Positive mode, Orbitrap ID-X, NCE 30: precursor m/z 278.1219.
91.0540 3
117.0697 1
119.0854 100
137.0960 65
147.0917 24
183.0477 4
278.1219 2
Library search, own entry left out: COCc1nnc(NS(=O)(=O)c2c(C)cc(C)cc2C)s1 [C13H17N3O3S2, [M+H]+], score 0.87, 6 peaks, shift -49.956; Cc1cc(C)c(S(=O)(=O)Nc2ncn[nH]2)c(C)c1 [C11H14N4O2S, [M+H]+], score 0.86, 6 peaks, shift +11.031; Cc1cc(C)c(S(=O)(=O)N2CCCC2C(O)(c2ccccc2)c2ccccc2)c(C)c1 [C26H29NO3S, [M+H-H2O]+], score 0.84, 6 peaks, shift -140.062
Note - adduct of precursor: [M+H]+
Possible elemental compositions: C12H20FNO3S (-0.6 ppm), C10H14F3N5O (-1.5 ppm), C13H13F2N5 (+2.6 ppm), C15H19NO2S (+3.5 ppm), C12H18ClF2N3 (-4.0 ppm); 7 CHNOPSFCl formulas within 5 ppm
From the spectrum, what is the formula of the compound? C15H19NO2S
Annotate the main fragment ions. 183.0477 C9H11O2S+, 119.0854 C9H11+
Translate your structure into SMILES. Cc1cc(C)c(S(=O)(=O)n2cc(C)cc2C)c(C)c1
